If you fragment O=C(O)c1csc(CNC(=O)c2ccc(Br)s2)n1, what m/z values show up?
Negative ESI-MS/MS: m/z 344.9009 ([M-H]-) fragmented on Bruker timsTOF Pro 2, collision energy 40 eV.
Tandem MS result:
71.9900 22
78.9178 100 Br-
113.0169 34 C4H5N2S-
151.9646 19
174.9983 11
179.9590 29
189.0129 14
193.9742 15
Ion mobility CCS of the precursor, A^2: 164.4
